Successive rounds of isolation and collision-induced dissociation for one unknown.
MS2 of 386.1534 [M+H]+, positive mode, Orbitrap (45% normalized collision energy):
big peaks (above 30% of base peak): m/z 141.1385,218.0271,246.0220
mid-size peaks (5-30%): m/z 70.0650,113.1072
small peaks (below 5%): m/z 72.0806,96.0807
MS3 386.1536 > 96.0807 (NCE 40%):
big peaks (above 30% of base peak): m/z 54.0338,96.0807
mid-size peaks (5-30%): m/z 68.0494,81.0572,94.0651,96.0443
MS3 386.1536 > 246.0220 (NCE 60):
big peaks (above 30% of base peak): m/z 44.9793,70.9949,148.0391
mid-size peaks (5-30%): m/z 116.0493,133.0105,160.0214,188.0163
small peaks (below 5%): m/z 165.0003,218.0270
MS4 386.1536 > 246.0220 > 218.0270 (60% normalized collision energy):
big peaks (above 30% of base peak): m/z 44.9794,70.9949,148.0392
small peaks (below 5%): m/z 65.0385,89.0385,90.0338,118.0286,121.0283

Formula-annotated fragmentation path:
C20H24N3O3S+ -(C14H14N2O3S)-> C6H10N+
C20H24N3O3S+ -(C8H16N2)-> C12H8NO3S+ -(CO)-> C11H8NO2S+
1. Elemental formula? C20H23N3O3S
2. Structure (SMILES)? O=C(Cc1csc(-c2ccc3c(c2)OCO3)n1)N1CCC(N2CCCC2)C1
